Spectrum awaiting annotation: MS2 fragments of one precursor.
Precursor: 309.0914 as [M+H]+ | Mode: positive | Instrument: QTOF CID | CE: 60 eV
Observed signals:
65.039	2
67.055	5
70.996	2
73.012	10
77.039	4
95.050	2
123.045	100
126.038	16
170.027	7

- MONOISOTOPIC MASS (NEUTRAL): 308.0831
- Annotated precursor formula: C14H17N2O4S+
- Fragment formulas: 170.027 C7H8NO2S+; 126.038 C6H8NS+; 123.045 C7H7O2+
- Formula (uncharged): C14H16N2O4S
- Compute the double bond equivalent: 8
- 2D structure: OC(=O)c1sc(C(C)NC(=O)c2oc(C)cc2C)nc1C
